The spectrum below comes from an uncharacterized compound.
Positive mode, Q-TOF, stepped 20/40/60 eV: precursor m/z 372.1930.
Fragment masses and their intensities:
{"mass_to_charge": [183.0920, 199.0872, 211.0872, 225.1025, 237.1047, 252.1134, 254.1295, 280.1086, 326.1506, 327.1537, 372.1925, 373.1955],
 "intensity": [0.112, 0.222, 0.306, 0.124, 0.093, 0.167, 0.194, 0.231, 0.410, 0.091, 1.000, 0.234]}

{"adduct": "[M+H]+", "formula": "C20H25N3O4", "smiles": "CCOC(=O)c1c(N2CCN(C(=O)OCC)CC2)nc2ccccc2c1C"}
